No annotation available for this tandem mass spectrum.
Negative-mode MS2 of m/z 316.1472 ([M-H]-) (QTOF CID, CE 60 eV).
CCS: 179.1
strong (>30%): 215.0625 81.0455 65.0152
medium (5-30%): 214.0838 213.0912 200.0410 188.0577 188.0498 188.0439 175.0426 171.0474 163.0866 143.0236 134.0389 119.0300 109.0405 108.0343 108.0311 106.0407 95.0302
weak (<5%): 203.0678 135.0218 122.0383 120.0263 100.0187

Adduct [M-H]- -> M = 316.1472 + 1.0073 = 317.1545 Da
Searched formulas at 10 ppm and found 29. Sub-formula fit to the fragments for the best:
C10H20FN9S -0.5 ppm, 82%
C17H20FN3O2 +1.6 ppm, 95%
C15H25FNO3P -3.6 ppm, 77%
C12H21ClFN7 +4.3 ppm, 85%
C10H17F2N9O +6.5 ppm, 88%
The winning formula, C17H20FN3O2, shows a +1.6 ppm deviation and RDBE 9.
Product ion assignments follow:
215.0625 C12H8FN2O-, loss of C5H11NO
188.0577 C10H8N2O2-, loss of C7H11FN
163.0866 C9H11N2O-, loss of C8H8FNO
95.0302 C6H4F-, loss of C11H15N3O2
81.0455 C4H5N2-, loss of C13H14FNO2
The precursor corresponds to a C17H20FN3O2 species with structure Cc1cc(C(=O)N(Cc2ccc(F)cc2)C2CCOCC2)[nH]n1.
